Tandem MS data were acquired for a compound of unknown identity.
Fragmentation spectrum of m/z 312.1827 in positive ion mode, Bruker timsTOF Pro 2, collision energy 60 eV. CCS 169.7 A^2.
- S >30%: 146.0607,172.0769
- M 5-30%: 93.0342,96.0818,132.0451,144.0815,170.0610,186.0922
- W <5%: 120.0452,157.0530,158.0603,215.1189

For [M+H]+ the neutral molecule weighs 312.1827 - 1.0073 = 311.1754.
20 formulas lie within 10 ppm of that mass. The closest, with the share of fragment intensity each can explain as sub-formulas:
C14H22FN5O2 -1.1 ppm, 98%
C9H23ClFN9 +1.7 ppm, 98%
C17H21N5O +2.6 ppm, 100%
C15H26N3O2P -2.7 ppm, 72%
Tie-break: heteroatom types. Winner C17H21N5O (+2.6 ppm, RDBE 10); runner-up C14H22FN5O2 needs more element kinds.
Fragment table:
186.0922 C12H12NO+, loss of C5H10N4
172.0769 C11H10NO+, loss of C6H12N4
170.0610 C11H8NO+, loss of C6H14N4
146.0607 C9H8NO+, loss of C8H14N4
144.0815 C10H10N+, loss of C7H12N4O
132.0451 C8H6NO+, loss of C9H16N4
96.0818 C6H10N+, loss of C11H12N4O
Answer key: 2-{1-[(1-ethyl-1H-1,2,4-triazol-5-yl)methyl]piperidin-3-yl}-1,3-benzoxazole (C17H21N5O); SMILES CCn1ncnc1CN1CCCC(c2nc3ccccc3o2)C1
